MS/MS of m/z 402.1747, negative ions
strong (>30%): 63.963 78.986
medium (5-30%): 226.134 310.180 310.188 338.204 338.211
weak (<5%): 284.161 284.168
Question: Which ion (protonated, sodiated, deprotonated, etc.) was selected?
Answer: [M-H]-
Question: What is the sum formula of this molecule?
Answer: C22H29NO4S
Question: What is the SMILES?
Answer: COc1ccc(C23CC4CC(CC(C(=O)NC5CCS(=O)(=O)C5)(C4)C2)C3)cc1
Question: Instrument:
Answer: Bruker timsTOF Pro 2
Question: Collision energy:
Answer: 60 eV
Question: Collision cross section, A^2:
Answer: 205.0
